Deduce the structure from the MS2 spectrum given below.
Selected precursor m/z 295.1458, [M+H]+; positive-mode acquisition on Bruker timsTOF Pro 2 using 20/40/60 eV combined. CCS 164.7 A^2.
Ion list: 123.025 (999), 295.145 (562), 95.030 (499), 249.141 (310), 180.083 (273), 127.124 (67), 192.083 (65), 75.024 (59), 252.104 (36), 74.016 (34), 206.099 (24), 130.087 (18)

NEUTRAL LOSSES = CH2O2 (formic acid (or H2O + CO)) to 249.141
FORMULA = C15H19FN2O3
SMILES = N1(C(C)C(=O)O)CCCN(C(=O)c2ccc(F)cc2)CC1
